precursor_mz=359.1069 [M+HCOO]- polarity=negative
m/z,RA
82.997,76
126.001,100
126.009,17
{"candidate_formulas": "C17H18N2O2S (-0.6 ppm), C11H21Cl2FN4O (+3.3 ppm), C10H21ClFN4O2P (+3.9 ppm), C15H23O3PS (-5.9 ppm); 52 CHNOPSFCl formulas within 10 ppm", "formula": "C17H18N2O2S", "precursor_ion": "C18H19N2O4S-", "rdbe": "10", "smiles": "NC(=O)c1csc(C(=O)NC2(c3ccccc3)CCCC2)c1", "instrument": "Bruker timsTOF Pro 2", "collision_energy": "60 eV", "ccs": "184.4"}
